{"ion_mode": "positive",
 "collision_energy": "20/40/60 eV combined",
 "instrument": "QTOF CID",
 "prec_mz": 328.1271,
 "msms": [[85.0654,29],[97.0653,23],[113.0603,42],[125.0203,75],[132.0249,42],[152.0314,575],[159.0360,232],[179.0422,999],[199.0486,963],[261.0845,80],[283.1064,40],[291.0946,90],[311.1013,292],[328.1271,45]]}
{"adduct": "[M+H]+", "neutral_mass": "327.1195", "formula": "C15H16F3N3O2", "groups": "amide; aniline nitrogen; nitrile; benzene ring; trifluoromethyl", "smiles": "c1cc(C#N)cc(NCC2(C(N)=O)CCOCC2)c1C(F)(F)F"}
